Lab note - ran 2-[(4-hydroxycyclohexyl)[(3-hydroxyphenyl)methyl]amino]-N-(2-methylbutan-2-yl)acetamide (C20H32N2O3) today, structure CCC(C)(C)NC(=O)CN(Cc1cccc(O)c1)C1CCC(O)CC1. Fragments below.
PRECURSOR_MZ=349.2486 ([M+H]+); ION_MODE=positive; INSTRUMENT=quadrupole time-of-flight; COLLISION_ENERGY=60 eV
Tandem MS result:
{107.0496|100(C7H7O+) 77.0390|17(C6H5+) 79.0548|8(C6H7+) 81.0703|3(C6H9+)}
